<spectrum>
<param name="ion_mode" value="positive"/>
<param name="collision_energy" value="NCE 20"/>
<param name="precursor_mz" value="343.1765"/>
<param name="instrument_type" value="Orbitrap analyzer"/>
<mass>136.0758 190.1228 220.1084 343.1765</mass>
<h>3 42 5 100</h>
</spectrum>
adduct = [M+H]+
formula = C18H22N4O3
precursor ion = C18H23N4O3+
fragments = 220.1084 C11H14N3O2+, 190.1228 C12H16NO+, 136.0758 C8H10NO+
groups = amide; methoxy; aniline nitrogen; benzene ring; piperidine
smiles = COc1ccccc1N1CCC(NC(=O)c2ccc(=O)n(C)n2)CC1
